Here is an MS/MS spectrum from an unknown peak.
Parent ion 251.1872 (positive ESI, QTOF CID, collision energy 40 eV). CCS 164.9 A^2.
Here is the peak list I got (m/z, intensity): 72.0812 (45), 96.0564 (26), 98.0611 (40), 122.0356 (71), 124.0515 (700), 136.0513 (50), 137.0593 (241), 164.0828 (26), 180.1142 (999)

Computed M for [M+H]+: 251.1872 - 1.0073 = 250.1799
Got 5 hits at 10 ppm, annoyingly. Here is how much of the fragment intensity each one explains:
C13H22N4O +2.2 ppm, 98%
C10H23FN4O2 -2.3 ppm, 2%
C11H27N2O2P -4.4 ppm, 2%
C12H27ClN2O -5.1 ppm, 2%
The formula C13H22N4O best accounts for the observed fragments, at +2.2 ppm and RDBE 5.
Fragment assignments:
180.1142 C9H14N3O+, loss of pyrrolidine (C4H9N)
137.0593 C6H7N3O+, loss of C7H16N
136.0513 C6H6N3O+, loss of C7H17N
124.0515 C5H6N3O+, loss of C8H17N
122.0356 C5H4N3O+, loss of C8H19N
Formula C13H22N4O - structure C1CCN(C(=O)Nc2cc(CC(C)C)nn2C)C1.
